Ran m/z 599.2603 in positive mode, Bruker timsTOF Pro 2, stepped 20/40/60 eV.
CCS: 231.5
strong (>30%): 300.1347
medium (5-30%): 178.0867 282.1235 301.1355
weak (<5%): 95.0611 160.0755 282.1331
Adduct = [2M+H]+
Formula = C16H17N3O3
Fragments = 300.1347 C16H18N3O3+; 282.1235 C16H16N3O2+; 178.0867 C10H12NO2+
Groups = carboxylic acid; amide; benzene ring; pyrazole
Smiles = Cn1cc(CC(=O)N2CCc3c(cccc3C(=O)O)C2)cn1
